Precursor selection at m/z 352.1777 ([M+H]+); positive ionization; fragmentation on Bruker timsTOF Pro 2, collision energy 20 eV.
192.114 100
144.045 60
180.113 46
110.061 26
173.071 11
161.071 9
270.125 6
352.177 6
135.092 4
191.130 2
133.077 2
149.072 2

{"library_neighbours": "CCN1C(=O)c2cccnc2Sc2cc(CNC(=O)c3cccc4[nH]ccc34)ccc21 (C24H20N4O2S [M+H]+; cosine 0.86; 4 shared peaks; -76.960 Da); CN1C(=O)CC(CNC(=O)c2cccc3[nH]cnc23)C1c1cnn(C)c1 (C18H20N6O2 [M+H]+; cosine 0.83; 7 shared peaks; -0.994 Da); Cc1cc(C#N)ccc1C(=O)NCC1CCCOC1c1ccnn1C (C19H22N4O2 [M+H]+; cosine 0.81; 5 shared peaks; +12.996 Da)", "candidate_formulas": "C19H21N5O2 (+2.6 ppm), C19H29NOS2 (+3.9 ppm), C16H25N5O2S (-7.0 ppm); 38 CHNOPSFCl formulas within 10 ppm", "formula": "C19H21N5O2", "rdbe": "12", "name": "N-{[(2R,3S)-1-methyl-2-(1-methyl-1H-pyrazol-4-yl)-5-oxopyrrolidin-3-yl]methyl}indolizine-2-carboxamide", "smiles": "CN1C(=O)CC(CNC(=O)c2cc3ccccn3c2)C1c1cnn(C)c1"}
